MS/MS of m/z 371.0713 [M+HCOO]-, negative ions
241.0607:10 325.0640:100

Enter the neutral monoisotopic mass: 326.0725. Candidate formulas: C17H14N2O3S (+1.8 ppm), C15H19O4PS (-3.3 ppm), C9H18N4O5S2 (+3.8 ppm); 44 CHNOPSFCl formulas within 5 ppm. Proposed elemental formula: C17H14N2O3S. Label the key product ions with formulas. 325.0640 C17H13N2O3S-, 241.0607 C13H9N2O3-. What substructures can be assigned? amide; benzene ring; furan; thiophene. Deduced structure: O=C(NCc1ccco1)c1cccc(NC(=O)c2cccs2)c1. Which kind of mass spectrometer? Orbitrap ID-X. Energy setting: NCE 20.
